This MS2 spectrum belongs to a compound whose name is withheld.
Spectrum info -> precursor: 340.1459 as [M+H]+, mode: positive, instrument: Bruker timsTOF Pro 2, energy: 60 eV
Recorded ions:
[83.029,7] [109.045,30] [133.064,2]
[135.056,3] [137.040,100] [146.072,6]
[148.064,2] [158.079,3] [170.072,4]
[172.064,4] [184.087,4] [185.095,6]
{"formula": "C19H18FN3O2", "smiles": "Cc1ccc(C(=O)Nc2ccc3[nH]c(C4CCCO4)nc3c2)c(F)c1"}
